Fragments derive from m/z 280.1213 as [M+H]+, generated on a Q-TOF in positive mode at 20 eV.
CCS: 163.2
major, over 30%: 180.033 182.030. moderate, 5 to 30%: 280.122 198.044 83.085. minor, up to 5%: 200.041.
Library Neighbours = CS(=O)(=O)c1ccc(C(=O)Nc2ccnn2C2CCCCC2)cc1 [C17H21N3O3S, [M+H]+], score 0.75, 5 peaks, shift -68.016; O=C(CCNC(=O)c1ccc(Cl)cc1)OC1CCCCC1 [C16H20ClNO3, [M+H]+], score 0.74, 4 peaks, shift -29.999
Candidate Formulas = C14H18ClN3O (+0.7 ppm), C6H16F3N5O4 (-5.1 ppm), C9H18ClF4N3 (+5.3 ppm), C15H13N5O (+7.2 ppm); 21 CHNOPSFCl formulas within 10 ppm
Formula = C14H18ClN3O
Rdbe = 7
Smiles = CC(C)CC1COCCN1c1ncc(C#N)cc1Cl
